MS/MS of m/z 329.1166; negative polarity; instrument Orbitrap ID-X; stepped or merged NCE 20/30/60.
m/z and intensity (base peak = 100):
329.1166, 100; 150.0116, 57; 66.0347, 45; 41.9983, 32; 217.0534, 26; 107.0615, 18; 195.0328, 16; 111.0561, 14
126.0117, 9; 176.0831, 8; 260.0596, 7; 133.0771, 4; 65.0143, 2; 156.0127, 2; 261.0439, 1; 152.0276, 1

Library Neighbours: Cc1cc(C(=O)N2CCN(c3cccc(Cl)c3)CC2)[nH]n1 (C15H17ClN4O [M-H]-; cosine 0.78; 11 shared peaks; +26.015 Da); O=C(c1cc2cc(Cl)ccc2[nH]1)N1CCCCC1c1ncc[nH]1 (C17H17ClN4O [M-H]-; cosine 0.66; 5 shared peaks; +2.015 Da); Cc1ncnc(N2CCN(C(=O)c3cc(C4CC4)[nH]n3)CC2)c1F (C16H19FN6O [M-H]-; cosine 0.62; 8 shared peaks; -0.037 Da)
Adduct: [M-H]-
Formula: C17H19ClN4O
Fragments: 150.0116 C8H5ClN-, 66.0347 C4H4N-, 41.9983 CNO-
Rdbe: 10
Name: 1-(4-CHLOROPHENYL)-4-(3-CYCLOPROPYL-1H-PYRAZOLE-5-CARBONYL)PIPERAZINE
Smiles: O=C(c1cc(C2CC2)[nH]n1)N1CCN(c2ccc(Cl)cc2)CC1
